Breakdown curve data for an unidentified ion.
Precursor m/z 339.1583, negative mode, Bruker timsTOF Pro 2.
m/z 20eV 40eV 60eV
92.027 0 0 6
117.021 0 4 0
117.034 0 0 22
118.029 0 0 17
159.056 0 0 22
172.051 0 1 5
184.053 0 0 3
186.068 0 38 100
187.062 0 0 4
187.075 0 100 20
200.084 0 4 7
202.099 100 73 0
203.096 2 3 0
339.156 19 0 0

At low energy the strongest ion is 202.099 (C11H12N3O-), but at high energy 186.068 (C10H8N3O-) outgrows it.
{"adduct": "[M-H]-", "fragments": "202.099 C11H12N3O-, 186.068 C10H8N3O-", "formula": "C17H20N6O2", "smiles": "COc1cccc(-c2cc(NC(=O)NCc3ccnn3C)n(C)n2)c1"}
